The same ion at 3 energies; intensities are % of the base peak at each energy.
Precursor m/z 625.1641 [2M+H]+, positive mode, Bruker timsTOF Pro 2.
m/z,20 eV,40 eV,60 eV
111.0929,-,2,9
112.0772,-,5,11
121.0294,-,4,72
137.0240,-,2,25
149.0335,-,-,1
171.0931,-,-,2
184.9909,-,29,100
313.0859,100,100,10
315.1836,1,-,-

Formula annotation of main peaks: 184.9909 C7H5O4S+, 121.0294 C7H5O2+, 112.0772 C6H10NO+. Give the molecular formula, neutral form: C13H16N2O5S. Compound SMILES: CC1NC(=O)CCC1NS(=O)(=O)c1ccc2c(c1)OCO2. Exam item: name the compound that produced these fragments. N-(2-methyl-6-oxopiperidin-3-yl)-1,3-dioxaindane-5-sulfonamide.
